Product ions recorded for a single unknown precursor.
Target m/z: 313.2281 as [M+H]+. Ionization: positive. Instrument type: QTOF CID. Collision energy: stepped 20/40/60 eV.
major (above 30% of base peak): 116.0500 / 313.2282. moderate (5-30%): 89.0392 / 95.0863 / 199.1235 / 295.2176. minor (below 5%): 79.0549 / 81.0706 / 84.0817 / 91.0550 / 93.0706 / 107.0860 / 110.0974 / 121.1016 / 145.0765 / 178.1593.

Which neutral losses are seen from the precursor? H2O (water) to 295.2176
What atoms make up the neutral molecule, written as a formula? C20H28N2O
What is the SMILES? CC1CCC(O)C(C2CCCCN2Cc2ccc(C#N)cc2)C1
Any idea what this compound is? 4-{[2-(2-hydroxy-5-methylcyclohexyl)piperidin-1-yl]methyl}benzonitrile
